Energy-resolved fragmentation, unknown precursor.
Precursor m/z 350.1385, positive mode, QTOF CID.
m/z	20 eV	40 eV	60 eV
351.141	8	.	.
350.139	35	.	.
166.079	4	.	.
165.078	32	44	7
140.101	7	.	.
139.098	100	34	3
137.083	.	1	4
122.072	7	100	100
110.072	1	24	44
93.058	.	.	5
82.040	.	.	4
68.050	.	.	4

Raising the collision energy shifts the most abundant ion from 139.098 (C6H11N4+) to 122.072 (C6H8N3+).
{"adduct": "[M+H]+", "formula": "C16H20ClN5O2", "smiles": "CC(CNC(=O)NCc1nnc2n1CCC2)Oc1cccc(Cl)c1"}
